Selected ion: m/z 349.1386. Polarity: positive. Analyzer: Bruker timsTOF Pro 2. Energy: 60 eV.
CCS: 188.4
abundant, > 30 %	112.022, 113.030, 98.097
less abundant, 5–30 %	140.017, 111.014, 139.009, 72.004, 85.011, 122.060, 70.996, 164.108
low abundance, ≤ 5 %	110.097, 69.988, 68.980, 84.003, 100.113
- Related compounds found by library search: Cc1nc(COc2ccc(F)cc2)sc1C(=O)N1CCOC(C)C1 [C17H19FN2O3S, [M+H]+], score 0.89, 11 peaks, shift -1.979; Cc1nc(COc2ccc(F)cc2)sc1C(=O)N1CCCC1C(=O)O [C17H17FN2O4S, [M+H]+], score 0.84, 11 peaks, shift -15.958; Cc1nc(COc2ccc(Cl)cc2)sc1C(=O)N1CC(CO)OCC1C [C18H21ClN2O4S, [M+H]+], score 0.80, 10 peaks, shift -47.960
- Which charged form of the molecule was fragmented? [M+H]+
- Theoretical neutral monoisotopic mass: 348.1308
- Predicted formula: C18H21FN2O2S
- Key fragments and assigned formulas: 140.017 C6H6NOS+, 113.030 C5H7NS+, 112.022 C5H6NS+, 111.014 C5H5NS+, 110.097 C7H12N+, 98.097 C6H12N+
- Tentative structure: Cc1nc(COc2ccc(F)cc2)sc1C(=O)N1CCC(C)CC1
